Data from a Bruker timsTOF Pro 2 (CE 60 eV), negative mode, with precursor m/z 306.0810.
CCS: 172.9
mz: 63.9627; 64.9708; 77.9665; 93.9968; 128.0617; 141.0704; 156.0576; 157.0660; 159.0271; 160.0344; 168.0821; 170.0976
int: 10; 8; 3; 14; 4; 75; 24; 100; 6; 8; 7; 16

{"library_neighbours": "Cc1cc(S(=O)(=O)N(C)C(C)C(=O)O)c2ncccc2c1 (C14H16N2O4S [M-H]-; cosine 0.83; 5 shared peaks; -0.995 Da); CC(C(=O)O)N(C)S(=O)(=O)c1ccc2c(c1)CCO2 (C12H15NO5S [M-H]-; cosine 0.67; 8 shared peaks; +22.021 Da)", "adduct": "[M-H]-", "formula": "C15H17NO4S", "fragments": "141.0704 C11H9-; 93.9968 CH4NO2S-; 63.9627 O2S-", "smiles": "Cc1ccc2cc(S(=O)(=O)N(C)C(C)C(=O)O)ccc2c1"}
